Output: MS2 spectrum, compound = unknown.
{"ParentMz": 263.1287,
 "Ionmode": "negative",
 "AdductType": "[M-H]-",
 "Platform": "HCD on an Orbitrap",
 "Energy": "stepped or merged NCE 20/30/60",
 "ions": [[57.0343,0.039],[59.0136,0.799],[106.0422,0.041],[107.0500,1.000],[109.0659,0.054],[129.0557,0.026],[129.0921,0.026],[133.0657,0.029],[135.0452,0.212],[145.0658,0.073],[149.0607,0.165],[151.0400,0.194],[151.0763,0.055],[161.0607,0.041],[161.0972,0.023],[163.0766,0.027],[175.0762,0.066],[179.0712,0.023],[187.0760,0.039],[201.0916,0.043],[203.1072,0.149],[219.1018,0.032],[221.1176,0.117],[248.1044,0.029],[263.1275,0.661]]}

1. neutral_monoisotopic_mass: 264.1362
2. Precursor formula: C15H19O4-
3. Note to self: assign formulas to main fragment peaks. 221.1176 C13H17O3-, 203.1072 C13H15O2-, 149.0607 C9H9O2-, 135.0452 C8H7O2-, 107.0500 C7H7O-
4. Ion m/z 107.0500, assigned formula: C7H7O-
5. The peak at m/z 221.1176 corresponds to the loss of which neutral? C2H2O
6. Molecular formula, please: C15H20O4
7. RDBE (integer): 6
8. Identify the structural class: Prenol lipids / Sesquiterpenoids
9. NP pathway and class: Terpenoids > Meroterpenoids
10. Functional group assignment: ketone; phenol; alcohol; benzene ring
11. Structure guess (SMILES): Cc1ccc(C(C)(O)C(=O)C=CC(C)(C)O)c(O)c1
12. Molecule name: Ligustiphenol
